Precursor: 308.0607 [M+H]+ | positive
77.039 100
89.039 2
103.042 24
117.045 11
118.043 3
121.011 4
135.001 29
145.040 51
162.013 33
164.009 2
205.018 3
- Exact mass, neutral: 307.0528
- Give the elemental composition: C15H9N5OS
- What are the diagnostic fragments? 77.039 = phenyl
- Anyone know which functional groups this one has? benzene ring; pyridine
- Elucidated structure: c1ccc(-c2nnc(Sc3ccc4nccnc4n3)o2)cc1
- MS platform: Bruker timsTOF Pro 2
- Energy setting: 40 eV
- CCS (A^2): 166.7
